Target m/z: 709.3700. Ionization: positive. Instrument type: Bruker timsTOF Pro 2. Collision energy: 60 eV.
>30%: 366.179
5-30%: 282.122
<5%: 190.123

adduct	[2M+Na]+
formula	C19H25N3O3
groups	amide; methoxy; benzene ring; piperidine
smiles	CCC(C)C(=O)N1CCCC(c2nc(-c3ccc(OC)cc3)no2)C1
name	1-{3-[3-(4-methoxyphenyl)-1,2,4-oxadiazol-5-yl]piperidin-1-yl}-2-methylbutan-1-one
